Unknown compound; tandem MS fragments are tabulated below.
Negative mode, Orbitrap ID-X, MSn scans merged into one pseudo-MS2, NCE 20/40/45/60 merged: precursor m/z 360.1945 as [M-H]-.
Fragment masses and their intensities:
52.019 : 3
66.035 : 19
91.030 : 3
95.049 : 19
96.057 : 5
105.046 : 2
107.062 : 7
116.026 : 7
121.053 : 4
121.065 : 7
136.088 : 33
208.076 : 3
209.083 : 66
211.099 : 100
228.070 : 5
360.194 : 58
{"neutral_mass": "361.2015", "precursor_ion": "C20H22N7-", "formula": "C20H23N7", "groups": "pyridine; piperidine; pyrimidine", "smiles": "Cc1nc(C2CCCN(c3nc(-c4cccnc4)nc4c3CCC4)C2)n[nH]1"}
